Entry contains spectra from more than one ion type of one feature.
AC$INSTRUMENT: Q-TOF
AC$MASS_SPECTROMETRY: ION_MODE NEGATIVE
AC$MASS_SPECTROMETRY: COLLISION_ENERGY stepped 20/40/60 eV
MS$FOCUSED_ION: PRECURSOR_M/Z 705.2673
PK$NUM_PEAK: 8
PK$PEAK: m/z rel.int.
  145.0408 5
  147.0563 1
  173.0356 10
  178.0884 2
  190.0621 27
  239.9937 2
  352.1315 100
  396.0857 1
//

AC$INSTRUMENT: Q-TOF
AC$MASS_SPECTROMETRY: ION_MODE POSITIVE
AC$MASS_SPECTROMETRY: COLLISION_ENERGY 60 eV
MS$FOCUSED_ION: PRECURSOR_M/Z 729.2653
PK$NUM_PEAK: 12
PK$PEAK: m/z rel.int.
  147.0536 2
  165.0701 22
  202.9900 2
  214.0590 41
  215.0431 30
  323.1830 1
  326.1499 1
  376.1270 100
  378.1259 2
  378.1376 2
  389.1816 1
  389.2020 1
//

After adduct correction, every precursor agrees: 353.1373 from 705.2673 as [2M-H]-, 353.1380 from 729.2653 as [2M+Na]+.
1. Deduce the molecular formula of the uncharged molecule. C19H19N3O4
2. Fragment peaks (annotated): from the [2M-H]- precursor, 352.1315 C19H18N3O4-, 190.0621 C9H8N3O2-, 173.0356 C9H5N2O2-, 145.0408 C8H5N2O-
3. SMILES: Cc1ccc(C(CC(=O)O)NC(=O)Cn2c(=O)[nH]c3ccccc32)cc1
